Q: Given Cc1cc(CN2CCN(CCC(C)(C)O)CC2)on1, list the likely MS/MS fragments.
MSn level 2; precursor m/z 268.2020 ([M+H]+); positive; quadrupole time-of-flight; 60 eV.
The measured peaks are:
Dominant (>30%):
68.050 [C4H6N+]	70.065 [C4H8N+]	83.061 [C4H7N2+]	96.045 [C5H6NO+]	97.076 [C5H9N2+]	98.084 [C5H10N2+]
Intermediate (5-30%):
74.060	80.050 [C5H6N+]	82.028 [C4H4NO+]	82.065 [C5H8N+]	84.068 [C4H8N2+]	84.080 [C5H10N+]	94.065 [C6H8N+]	95.060 [C5H7N2+]	99.092 [C5H11N2+]	111.092 [C6H11N2+]
